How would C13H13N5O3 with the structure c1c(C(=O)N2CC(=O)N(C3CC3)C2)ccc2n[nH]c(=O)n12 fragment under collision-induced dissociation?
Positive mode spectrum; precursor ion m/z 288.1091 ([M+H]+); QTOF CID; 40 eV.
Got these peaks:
- 191.057 100
- 164.046 15
- 163.062 7
- 162.030 72
- 149.059 12
- 148.051 5
- 135.049 15
- 134.036 35
- 119.025 10
- 107.061 4
- 106.029 10
- 78.035 12
CCS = 175.4
